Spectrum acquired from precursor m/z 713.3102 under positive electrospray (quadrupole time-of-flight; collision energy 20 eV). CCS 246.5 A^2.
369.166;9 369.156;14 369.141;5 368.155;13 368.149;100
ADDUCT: [2M+Na]+
NEUTRAL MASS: 345.1601
FORMULA: C17H20FN5O2
